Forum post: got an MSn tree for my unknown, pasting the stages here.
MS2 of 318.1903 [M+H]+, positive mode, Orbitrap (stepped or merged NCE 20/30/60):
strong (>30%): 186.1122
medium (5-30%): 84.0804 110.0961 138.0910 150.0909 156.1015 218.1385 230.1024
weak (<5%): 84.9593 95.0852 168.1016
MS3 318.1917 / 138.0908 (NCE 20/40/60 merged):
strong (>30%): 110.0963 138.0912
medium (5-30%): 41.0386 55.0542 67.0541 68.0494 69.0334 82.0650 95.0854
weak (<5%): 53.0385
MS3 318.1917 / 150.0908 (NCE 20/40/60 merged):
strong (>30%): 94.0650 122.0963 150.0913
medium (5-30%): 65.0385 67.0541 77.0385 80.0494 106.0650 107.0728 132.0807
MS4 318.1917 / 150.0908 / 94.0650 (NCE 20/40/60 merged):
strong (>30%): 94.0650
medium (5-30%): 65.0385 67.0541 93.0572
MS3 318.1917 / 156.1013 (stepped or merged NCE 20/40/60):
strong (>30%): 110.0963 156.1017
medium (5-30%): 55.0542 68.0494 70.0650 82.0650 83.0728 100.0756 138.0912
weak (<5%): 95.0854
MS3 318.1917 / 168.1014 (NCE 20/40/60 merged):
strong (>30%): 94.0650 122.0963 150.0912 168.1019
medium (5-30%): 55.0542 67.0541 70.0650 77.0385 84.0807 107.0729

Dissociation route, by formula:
C15H28NO6+, minus C7H16O5 gives C8H12NO+
C15H28NO6+, minus C6H16O5 gives C9H12NO+, minus C3H4O gives C6H8N+
C15H28NO6+, minus C7H14O4 gives C8H14NO2+
C15H28NO6+, minus C6H14O4 gives C9H14NO2+
So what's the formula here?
C15H27NO6
SMILES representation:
COCOC(C(C)C(=O)O)C1CCCN1C(=O)OC(C)(C)C
Library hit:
Monomethyl auristatin E intermediate-2
